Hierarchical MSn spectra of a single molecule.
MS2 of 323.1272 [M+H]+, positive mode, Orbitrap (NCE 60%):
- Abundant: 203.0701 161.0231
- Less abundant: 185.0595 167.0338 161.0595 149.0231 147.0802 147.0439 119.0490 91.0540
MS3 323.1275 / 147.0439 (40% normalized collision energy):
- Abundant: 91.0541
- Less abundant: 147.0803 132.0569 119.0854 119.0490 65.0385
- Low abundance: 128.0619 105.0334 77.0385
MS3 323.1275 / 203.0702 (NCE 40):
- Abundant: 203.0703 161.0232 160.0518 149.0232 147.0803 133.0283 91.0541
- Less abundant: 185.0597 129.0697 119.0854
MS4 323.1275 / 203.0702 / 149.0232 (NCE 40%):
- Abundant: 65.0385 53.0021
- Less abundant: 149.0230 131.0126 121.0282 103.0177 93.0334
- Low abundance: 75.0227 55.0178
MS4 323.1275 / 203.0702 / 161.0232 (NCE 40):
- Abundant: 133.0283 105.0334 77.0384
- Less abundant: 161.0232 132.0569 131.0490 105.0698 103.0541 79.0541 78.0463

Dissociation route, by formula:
C20H19O4+, minus C11H12O2 gives C9H7O2+
C20H19O4+, minus C8H8O gives C12H11O3+, minus C4H6 gives C8H5O3+
C20H19O4+, minus C8H8O gives C12H11O3+, minus C3H6 gives C9H5O3+
Formula	C20H18O4
Class	Linear 1,3-diarylpropanoids
Np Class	Shikimates and Phenylpropanoids; Flavonoids; Chalcones
Name	Isobavachromene
Smiles	CC1(C)C=Cc2c(ccc(C(=O)C=Cc3ccc(O)cc3)c2O)O1
Main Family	Moraceae
